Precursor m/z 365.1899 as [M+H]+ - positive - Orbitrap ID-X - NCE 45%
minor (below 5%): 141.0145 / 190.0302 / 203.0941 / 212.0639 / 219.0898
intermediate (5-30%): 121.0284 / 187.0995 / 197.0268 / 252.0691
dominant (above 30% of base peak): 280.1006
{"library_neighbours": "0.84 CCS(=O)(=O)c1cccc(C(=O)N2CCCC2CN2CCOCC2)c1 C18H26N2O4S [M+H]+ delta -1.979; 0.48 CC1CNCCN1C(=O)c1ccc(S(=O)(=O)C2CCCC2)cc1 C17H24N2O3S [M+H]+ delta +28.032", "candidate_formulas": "C19H28N2O3S (+1.5 ppm), C11H24N8O6 (+2.0 ppm), C17H33O4PS (-3.0 ppm); 27 CHNOPSFCl formulas within 5 ppm", "formula": "C19H28N2O3S", "smiles": "CCS(=O)(=O)c1ccc(C(=O)N2CCCC2CN2CCCCC2)cc1"}
